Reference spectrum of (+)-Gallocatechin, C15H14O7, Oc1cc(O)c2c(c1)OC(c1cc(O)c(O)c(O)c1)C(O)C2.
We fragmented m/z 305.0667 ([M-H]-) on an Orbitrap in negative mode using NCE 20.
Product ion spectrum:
m/z, intensité, attribution
125.024, 0.37, C6H5O3-
137.024, 0.13, C7H5O3-
139.040, 0.11, C7H7O3-
165.019, 0.17, C8H5O4-
167.035, 0.11, C8H7O4-
177.056, 0.02, 
179.035, 0.28, C9H7O4-
204.043, 0.02, 
219.067, 0.16, C12H11O4-
221.046, 0.09, 
261.077, 0.11, C14H13O5-
305.067, 1.00, C15H13O7-
